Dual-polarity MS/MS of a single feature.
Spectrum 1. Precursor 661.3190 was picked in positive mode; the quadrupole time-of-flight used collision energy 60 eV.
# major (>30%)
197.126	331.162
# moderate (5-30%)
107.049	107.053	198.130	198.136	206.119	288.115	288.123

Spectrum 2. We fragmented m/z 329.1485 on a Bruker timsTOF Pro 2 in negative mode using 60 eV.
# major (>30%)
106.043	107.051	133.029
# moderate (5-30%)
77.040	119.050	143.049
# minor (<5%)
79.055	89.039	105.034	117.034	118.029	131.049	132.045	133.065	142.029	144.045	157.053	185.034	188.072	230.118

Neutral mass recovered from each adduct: 330.1559 from 661.3190 as [2M+H]+, 330.1558 from 329.1485 as [M-H]-.
What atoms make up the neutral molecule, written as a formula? C16H21F3N2O2. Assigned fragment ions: from the [2M+H]+ precursor, 197.126 C8H16F3N2+; 107.049 C7H7O+. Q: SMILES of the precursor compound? CC1CN(CC(F)(F)F)CCN(C(=O)Cc2cccc(O)c2)C1.
